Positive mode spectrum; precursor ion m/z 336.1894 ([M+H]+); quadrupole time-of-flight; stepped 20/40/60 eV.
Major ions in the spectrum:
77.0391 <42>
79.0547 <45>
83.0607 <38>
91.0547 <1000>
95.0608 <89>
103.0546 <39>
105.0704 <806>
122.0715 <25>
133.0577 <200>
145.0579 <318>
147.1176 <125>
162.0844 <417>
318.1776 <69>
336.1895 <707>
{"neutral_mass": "335.1809", "precursor_ion": "C18H24F2N3O+", "fragments": "162.0844 C6H10F2N3+; 145.0579 C6H7F2N2+; 91.0547 C7H7+", "diagnostic_ions": "91.0547 = benzyl/tropylium, 77.0391 = phenyl", "formula": "C18H23F2N3O", "rdbe": "8", "groups": "amide, benzene ring, imidazole", "smiles": "CCC(C)C(C(=O)NCCc1nccn1C(F)F)c1ccccc1"}
